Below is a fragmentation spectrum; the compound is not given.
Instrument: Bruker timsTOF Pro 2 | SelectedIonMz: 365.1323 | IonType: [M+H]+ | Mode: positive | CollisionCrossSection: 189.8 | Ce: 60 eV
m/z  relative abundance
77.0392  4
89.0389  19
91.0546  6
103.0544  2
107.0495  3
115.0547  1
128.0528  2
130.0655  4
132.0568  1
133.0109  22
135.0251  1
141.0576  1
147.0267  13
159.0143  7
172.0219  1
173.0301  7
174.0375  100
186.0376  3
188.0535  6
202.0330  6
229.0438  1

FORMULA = C21H20N2O2S
GROUPS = amide, benzene ring, thiazole
SMILES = c1cc(C(=O)N2CC(COc3ccccc3)C2)cc(-c2csc(C)n2)c1
